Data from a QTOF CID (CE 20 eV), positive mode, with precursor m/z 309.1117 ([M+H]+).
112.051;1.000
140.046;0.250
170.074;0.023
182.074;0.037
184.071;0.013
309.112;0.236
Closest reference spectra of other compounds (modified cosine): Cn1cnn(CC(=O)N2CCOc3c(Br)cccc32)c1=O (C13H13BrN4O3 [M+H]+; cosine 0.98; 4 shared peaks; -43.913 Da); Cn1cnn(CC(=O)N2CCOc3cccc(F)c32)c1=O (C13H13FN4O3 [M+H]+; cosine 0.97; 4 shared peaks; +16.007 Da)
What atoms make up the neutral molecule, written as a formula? C14H17ClN4O2
Identify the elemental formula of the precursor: C14H18ClN4O2+
Exercise: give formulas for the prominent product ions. 182.074 C10H13ClN+; 140.046 C5H6N3O2+; 112.051 C4H6N3O+
Which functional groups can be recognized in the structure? amide; benzene ring; aryl chloride
Any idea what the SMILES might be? CCCN(C(=O)Cn1ncn(C)c1=O)c1ccc(Cl)cc1
